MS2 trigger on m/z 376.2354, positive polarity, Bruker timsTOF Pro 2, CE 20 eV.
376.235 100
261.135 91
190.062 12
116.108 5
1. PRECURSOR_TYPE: [M+H]+
2. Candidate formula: C19H29N5O3
3. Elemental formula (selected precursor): C19H30N5O3+
4. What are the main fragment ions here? 261.135 C13H17N4O2+, 190.062 C9H8N3O2+, 116.108 C6H14NO+
5. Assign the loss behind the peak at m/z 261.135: C6H13NO
6. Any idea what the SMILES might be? Cc1oc(-c2cnn(C)c2)nc1C(=O)NCC(C)(C)N1CC(C)OC(C)C1
